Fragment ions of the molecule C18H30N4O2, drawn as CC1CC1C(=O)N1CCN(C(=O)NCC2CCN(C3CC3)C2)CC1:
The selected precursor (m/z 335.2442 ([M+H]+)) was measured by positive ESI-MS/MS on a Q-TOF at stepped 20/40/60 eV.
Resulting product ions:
335.2445 | 27
167.1189 | 100
125.0716 | 8
124.1128 | 2
122.0970 | 6
83.0494 | 2
82.0655 | 3
Ion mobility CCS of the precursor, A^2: 177.2
